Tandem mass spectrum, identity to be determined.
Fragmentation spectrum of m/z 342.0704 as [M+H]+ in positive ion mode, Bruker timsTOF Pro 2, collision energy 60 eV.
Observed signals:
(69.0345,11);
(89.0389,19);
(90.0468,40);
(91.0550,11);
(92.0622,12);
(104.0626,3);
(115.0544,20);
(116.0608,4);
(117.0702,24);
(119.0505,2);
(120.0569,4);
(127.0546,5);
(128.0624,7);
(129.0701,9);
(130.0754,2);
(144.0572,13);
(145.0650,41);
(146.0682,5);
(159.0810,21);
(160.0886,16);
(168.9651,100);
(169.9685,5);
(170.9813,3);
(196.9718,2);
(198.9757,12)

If [M+H]+ is correct, the neutral compound is 342.0704 - 1.0073 = 341.0631 Da.
Elemental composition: C15H20BrNO3, +1.4 ppm, RDBE 6.
Fragment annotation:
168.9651 C7H6Br+, loss of C8H15NO3
159.0810 C11H11O+, loss of C4H10BrNO2
145.0650 C10H9O+, loss of C5H12BrNO2
117.0702 C9H9+, loss of C6H12BrNO3
90.0468 C7H6+, loss of C8H15BrNO3
Pretty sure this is COc1ccc(Br)cc1CC(CO)CNC(=O)C1CC1 - formula checks out as C15H20BrNO3.
